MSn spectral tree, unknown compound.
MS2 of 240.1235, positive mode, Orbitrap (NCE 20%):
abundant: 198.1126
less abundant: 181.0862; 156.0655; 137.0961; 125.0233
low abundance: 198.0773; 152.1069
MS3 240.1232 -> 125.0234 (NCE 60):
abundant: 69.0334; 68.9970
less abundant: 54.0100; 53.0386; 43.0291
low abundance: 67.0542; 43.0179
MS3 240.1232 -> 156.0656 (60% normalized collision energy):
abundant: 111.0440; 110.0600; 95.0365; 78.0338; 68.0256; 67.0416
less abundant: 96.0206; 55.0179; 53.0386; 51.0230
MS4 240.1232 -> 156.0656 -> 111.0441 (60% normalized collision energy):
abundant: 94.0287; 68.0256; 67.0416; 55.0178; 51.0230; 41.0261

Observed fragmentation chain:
C12H18NO4+ -(C6H13NO)-> C6H5O3+
C12H18NO4+ -(C5H8O)-> C7H10NO3+ -(CH3NO)-> C6H7O2+
ADDUCT	[M+H]+
FORMULA	C12H17NO4
SMILES	COc1cc(C(NC(C)=O)C(C)C)oc(=O)c1
NAME	Campyrone C
